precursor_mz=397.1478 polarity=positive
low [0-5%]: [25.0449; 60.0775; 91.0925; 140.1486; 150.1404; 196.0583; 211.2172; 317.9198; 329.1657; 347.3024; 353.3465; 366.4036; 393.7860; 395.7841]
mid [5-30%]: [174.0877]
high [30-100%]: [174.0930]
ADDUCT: [M+H]+
NEUTRAL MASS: 396.1398
FORMULA: C21H18F2N4O2
SMILES: CC(NC(=O)c1ccn(-c2ccc(F)cc2F)n1)c1ccc2c(c1)CCC(=O)N2
INSTRUMENT: Bruker timsTOF Pro 2
COLLISION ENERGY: 20/40/60 eV combined
CCS: 293.1
